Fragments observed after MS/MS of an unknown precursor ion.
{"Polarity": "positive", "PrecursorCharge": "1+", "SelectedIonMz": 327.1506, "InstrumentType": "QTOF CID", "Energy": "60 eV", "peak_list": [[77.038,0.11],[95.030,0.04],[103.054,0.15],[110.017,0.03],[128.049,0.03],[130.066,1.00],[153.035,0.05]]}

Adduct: [M+H]+
Precursor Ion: C19H20FN2O2+
Fragments: 153.035 C8H6FO2+; 130.066 C9H8N+; 77.038 C6H5+
Diagnostic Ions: 77.038 = phenyl
Formula: C19H19FN2O2
Groups: amide, methoxy, benzene ring, indole, aryl fluoride
Smiles: CCN(Cc1ccc2[nH]ccc2c1)C(=O)c1cc(F)ccc1OC
